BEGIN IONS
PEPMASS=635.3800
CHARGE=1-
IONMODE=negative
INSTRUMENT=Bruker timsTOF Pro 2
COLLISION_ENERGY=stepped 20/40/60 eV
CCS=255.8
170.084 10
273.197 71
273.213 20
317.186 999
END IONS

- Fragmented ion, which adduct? [2M-H]-
- Which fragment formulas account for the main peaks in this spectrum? 317.186 C18H25N2O3-, 273.197 C17H25N2O-
- Formula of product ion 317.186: C18H25N2O3-
- Neutral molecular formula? C18H26N2O3
- Give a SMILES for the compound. N1(C2CN(Cc3cccc(C(=O)O)c3)CC2CC)CCOCC1
- Any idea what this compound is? 3-{[3-ethyl-4-(morpholin-4-yl)pyrrolidin-1-yl]methyl}benzoic acid
